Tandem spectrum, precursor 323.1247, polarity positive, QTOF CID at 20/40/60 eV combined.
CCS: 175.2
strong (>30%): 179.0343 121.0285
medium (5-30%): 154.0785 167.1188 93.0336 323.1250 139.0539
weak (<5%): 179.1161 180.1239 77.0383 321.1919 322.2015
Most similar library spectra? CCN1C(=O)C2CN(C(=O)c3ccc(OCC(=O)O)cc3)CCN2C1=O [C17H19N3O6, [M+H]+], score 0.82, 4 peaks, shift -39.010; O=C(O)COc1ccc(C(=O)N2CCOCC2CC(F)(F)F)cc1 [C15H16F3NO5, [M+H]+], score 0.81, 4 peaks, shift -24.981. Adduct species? [M+H]+. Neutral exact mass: 322.1165. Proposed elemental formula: C15H18N2O6. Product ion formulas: 179.0343 C9H7O4+, 121.0285 C7H5O2+, 93.0336 C6H5O+. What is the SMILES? CNC(=O)C1CN(C(=O)c2ccc(OCC(=O)O)cc2)CCO1.
